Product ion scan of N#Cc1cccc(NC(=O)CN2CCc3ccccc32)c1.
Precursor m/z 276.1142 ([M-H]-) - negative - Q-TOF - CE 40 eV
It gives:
117.0459 (999, C7H5N2-), 157.0412 (386, C9H5N2O-), 143.0254 (86, C8H3N2O-), 276.1141 (28, C17H14N3O-)
